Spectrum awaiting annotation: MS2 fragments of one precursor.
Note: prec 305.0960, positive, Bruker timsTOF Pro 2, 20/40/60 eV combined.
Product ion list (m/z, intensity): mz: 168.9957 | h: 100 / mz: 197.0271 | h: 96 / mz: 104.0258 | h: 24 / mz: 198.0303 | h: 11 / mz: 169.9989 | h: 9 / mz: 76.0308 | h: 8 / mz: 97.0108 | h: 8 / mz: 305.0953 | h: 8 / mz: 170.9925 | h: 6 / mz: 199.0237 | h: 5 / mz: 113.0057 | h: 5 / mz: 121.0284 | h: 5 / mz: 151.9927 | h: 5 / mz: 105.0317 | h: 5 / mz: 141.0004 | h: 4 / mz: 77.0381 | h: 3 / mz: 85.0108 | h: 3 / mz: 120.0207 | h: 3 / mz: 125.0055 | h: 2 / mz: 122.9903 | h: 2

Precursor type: [M+H]+. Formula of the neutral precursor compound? C15H16N2O3S. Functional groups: amide, benzene ring, pyridine. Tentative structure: CCS(=O)(=O)c1ccccc1C(=O)N(C)c1ccccn1.
